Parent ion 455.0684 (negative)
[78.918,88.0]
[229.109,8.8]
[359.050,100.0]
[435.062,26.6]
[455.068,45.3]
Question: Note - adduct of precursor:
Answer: [M-H]-
Question: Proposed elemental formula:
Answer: C19H20BrF3N4O
Question: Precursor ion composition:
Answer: C19H19BrF3N4O-
Question: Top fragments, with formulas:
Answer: 435.062 C19H18BrF2N4O-; 359.050 C16H16BrN4O-; 78.918 Br-
Question: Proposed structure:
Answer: FC(F)(F)C1CC(c2ccc(Br)cc2)Nc2cc(C(=O)N3CCCCC3)nn21
Question: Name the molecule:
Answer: 5-(4-bromophenyl)-2-(1-piperidinylcarbonyl)-7-(trifluoromethyl)-4,5,6,7-tetrahydropyrazolo[1,5-a]pyrimidine
Question: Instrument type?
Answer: Orbitrap ID-X
Question: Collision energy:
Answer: stepped or merged NCE 20/30/60
